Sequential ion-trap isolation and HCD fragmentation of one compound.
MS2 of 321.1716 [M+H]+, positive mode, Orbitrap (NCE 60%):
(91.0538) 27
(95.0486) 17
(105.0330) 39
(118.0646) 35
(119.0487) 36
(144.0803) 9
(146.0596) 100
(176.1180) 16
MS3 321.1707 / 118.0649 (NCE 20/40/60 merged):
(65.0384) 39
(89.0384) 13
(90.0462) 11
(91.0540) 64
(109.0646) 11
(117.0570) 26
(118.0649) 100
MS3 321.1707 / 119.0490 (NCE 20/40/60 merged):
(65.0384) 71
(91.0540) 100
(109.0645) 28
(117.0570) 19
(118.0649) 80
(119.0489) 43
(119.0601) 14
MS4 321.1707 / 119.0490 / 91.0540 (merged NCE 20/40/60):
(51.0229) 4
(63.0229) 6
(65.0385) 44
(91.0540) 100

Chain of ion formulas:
C19H21N4O+, minus C11H13N3O gives C8H8N+
{"formula": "C19H20N4O", "smiles": "CC(C)(C)c1cn2nc(C(=O)N3Cc4ccccc4C3)ccc2n1"}
